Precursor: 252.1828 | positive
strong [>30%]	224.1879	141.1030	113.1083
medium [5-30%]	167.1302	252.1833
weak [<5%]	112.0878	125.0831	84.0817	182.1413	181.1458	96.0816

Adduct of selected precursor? [M+H]+
Possible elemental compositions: C10H26N3O2P (-2.9 ppm), C12H21N5O (+3.6 ppm), C9H25N5OS (-9.8 ppm); 6 CHNOPSFCl formulas within 10 ppm
Formula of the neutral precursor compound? C12H21N5O
Identify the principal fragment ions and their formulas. 224.1879 C11H22N5+, 141.1030 C7H13N2O+, 113.1083 C6H13N2+
Proposed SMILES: CCC1C(=O)NCCN1Cc1ncnn1C(C)C
MS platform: Bruker timsTOF Pro 2
Which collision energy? 20 eV
CCS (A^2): 157.6
